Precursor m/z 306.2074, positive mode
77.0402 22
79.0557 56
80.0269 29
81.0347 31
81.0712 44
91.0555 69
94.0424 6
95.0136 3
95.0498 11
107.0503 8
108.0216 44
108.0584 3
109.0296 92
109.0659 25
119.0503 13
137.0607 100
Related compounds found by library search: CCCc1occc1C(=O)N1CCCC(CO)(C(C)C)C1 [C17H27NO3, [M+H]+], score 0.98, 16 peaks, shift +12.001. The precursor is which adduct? [M+H]+. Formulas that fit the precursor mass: C18H27NO3 (+3.4 ppm), C16H29F2NS (+4.1 ppm), C16H24FN5 (-4.8 ppm), C12H28N5O2P (+6.8 ppm), C13H25F2N5O (-8.5 ppm); 10 CHNOPSFCl formulas within 10 ppm. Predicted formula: C18H27NO3. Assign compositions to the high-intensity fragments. 137.0607 C8H9O2+; 109.0296 C6H5O2+; 108.0216 C6H4O2+; 91.0555 C7H7+; 81.0712 C6H9+; 81.0347 C5H5O+; 80.0269 C5H4O+; 79.0557 C6H7+. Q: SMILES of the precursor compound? CCCc1occc1C(=O)N1CCC(OC2CCCC2)CC1. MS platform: Bruker timsTOF Pro 2. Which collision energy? 60 eV. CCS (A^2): 178.2.
